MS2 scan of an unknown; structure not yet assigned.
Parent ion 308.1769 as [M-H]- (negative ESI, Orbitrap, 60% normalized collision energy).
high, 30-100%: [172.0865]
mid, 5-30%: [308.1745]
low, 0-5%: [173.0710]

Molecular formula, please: C19H23N3O
Key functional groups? amide; benzene ring
Structure, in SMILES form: Cc1nc2ccc(NC(=O)CC3CC4CCC3C4)cc2nc1C
